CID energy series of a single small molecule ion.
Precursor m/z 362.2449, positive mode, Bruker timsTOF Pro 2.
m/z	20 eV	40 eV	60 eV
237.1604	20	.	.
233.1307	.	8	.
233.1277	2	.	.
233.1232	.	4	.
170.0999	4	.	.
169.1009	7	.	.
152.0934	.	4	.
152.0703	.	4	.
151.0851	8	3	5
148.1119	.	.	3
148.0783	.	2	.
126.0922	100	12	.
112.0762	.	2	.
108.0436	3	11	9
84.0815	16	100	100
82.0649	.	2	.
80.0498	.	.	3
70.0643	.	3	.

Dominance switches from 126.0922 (C7H12NO+) to 84.0815 (C5H10N+) across the collision energy range.
1. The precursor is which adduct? [M+H]+
2. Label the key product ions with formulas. 237.1604 C13H21N2O2+; 126.0922 C7H12NO+; 108.0436 C6H6NO+; 84.0815 C5H10N+
3. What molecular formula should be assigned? C20H31N3O3
4. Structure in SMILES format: CC(=O)N1CCCCC1c1ccc(C(=O)NCCOC2CCCC2)n1C
